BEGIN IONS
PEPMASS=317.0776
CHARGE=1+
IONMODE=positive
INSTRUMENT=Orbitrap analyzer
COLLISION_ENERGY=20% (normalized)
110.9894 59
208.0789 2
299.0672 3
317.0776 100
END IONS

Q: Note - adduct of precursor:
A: [M+H]+
Q: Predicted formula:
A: C16H16N2OS2
Q: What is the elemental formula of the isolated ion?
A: C16H17N2OS2+
Q: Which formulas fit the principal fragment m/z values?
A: 299.0672 C16H15N2S2+, 110.9894 C5H3OS+
Q: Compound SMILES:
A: CCCCc1ccc2nc(NC(=O)c3cccs3)sc2c1
